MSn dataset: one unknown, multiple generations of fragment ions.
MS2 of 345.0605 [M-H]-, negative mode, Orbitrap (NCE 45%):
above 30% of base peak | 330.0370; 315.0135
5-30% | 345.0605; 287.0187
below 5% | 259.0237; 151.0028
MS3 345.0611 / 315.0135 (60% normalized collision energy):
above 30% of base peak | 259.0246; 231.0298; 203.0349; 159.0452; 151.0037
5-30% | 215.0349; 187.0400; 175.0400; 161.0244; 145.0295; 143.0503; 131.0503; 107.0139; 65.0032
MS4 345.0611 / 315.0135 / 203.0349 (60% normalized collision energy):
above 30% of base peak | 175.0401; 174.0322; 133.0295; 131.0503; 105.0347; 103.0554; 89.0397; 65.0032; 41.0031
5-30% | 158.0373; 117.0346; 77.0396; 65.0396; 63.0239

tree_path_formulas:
C17H13O8-, minus C2H6 gives C15H7O8-
Provide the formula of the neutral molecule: C17H14O8
Which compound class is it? Phenylpropanoids and polyketides / Flavonoids
Predicted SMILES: c1c(-c2oc3cc(O)cc(O)c3c(=O)c2O)cc(OC)c(O)c1OC
Library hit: Syringetin
Occurs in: Pinus halepensis, Pinus brutia
